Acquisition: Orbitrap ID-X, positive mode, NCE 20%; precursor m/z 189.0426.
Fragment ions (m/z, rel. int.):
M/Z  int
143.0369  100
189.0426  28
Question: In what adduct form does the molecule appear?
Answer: [M+H]+
Question: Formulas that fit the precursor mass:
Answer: C7H9ClN2O2 (+0.4 ppm), C6H9N2O3P (+1.3 ppm), C5H5FN4O3 (+4.0 ppm)
Question: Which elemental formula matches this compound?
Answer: C7H9ClN2O2
Question: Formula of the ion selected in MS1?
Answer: C7H10ClN2O2+
Question: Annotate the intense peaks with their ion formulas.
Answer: 143.0369 C6H8ClN2+
Question: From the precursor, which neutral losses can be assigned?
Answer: CH2O2 (formic acid (or H2O + CO)) to 143.0369
Question: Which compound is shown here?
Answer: 2-(4-chloro-5-methyl-1H-pyrazol-1-yl)propanoic acid
Question: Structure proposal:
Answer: Cc1c(Cl)cnn1C(C)C(=O)O
